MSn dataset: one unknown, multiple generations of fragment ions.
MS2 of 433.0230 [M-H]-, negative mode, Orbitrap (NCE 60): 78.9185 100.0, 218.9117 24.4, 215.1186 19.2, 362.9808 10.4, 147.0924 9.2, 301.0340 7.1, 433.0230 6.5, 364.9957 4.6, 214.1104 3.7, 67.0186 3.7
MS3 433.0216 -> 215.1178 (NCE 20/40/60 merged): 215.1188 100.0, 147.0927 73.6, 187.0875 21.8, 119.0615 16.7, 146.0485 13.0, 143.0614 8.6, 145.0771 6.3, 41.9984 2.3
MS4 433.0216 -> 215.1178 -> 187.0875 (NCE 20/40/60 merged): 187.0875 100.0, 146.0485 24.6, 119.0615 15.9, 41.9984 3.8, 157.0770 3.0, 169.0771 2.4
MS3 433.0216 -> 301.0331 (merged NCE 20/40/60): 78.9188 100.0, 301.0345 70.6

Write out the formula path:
C19H18BrN2O3S- -(C6H3BrO2S)-> C13H15N2O- -(C2H4)-> C11H11N2O-
Elemental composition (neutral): C19H19BrN2O3S
What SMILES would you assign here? O=C(C1CC1)N1CCCc2ccc(NS(=O)(=O)c3ccc(Br)cc3)cc21
